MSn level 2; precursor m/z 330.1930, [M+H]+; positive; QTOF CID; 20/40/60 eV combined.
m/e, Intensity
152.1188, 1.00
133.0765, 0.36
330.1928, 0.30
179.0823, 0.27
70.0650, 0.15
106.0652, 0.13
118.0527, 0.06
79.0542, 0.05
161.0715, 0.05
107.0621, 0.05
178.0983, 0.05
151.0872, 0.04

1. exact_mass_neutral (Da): 329.1852
2. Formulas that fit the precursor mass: C17H23N5O2 (+1.7 ppm), C17H31NOS2 (+3.1 ppm), C14H27ClF3N3 (+3.5 ppm), C9H28ClN9S (-6.0 ppm); 26 CHNOPSFCl formulas within 10 ppm
3. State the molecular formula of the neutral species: C17H23N5O2
4. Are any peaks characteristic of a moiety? 70.0650 = pyrrolinium (proline/pyrrolidine immonium)
5. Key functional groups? amide; pyrrolidine; pyrazole
6. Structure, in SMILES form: O1CCC(c2n[nH]cc2C(=O)N2CCC(n3cc(C)cn3)C2)CC1
